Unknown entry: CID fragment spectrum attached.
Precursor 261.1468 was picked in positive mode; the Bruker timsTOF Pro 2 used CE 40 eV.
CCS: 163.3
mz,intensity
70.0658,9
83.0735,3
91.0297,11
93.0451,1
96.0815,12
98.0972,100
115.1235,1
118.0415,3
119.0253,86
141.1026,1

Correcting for [M+H]+, the parent compound comes out at 261.1468 - 1.0073 = 260.1395 Da.
10 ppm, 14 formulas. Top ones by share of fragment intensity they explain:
C9H17FN6O2 -0.7 ppm, 100%
C10H21N4O2P -2.6 ppm, 95%
C11H21ClN4O -3.3 ppm, 95%
C12H16N6O +3.7 ppm, 100%
C9H20N6OS -9.3 ppm, 56%
Tie-break: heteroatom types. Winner C12H16N6O (+3.7 ppm, RDBE 8); runner-up C9H17FN6O2 needs more element kinds.
Assign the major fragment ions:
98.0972 C6H12N+, loss of C6H5N5O
96.0815 C6H10N+, loss of C6H7N5O
83.0735 C5H9N+, loss of C7H8N5O
70.0658 C4H8N+, loss of C8H9N5O
Pieces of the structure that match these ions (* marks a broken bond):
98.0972 *C1CCN(C)CC1
96.0815 *C1CCN(C)CC1
83.0735 *C1CCN(*)CC1
Identified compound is N-(1-methylpiperidin-4-yl)-1H-[1,2,3]triazolo[4,5-b]pyridine-5-carboxamide; C12H16N6O; CN1CCC(NC(=O)c2ccc3[nH]nnc3n2)CC1
